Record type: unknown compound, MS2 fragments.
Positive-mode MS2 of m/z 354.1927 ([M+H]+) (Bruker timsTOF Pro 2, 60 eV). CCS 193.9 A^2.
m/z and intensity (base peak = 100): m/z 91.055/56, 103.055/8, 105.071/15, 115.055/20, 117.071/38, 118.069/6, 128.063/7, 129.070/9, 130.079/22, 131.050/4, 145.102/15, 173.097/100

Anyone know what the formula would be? C19H23N5O2. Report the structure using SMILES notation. Cc1nnc2n1CC(C(N)=O)N(C(=O)c1ccc(C3CCCC3)cc1)C2.
